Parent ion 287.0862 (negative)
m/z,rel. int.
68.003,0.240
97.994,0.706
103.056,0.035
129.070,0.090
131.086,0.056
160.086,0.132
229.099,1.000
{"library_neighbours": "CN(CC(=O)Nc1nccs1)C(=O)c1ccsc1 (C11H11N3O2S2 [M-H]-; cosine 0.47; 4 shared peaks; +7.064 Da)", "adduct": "[M-H]-", "formula": "C15H16N2O2S", "fragments": "131.086 C10H11-, 129.070 C10H9-, 103.056 C8H7-, 97.994 C3H2N2S-", "class": "Benzene and substituted derivatives", "name": "4-phenyl-N-(1,3-thiazol-2-yl)oxane-4-carboxamide", "smiles": "O=C(Nc1nccs1)C1(c2ccccc2)CCOCC1", "instrument": "Bruker timsTOF Pro 2", "collision_energy": "60 eV", "ccs": "167.3"}
